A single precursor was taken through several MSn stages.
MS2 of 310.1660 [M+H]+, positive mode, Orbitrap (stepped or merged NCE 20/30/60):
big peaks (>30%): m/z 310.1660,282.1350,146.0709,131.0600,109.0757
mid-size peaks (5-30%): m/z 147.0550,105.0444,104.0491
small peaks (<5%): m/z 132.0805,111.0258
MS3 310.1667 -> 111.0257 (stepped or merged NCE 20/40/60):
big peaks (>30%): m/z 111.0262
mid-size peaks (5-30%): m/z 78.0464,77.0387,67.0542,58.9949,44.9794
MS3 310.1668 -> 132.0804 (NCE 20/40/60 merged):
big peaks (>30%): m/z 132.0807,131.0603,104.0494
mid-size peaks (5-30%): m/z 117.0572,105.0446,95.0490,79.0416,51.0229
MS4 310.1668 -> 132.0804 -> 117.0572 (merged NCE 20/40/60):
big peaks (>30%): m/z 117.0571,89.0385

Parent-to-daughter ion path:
C17H20N5O+ -(C8H10N4O)-> C9H10N+ -(CH3)-> C8H7N+
formula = C17H19N5O
smiles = Cc1nn(C)cc1Cc1nc(C2(c3ccncc3)CCC2)no1
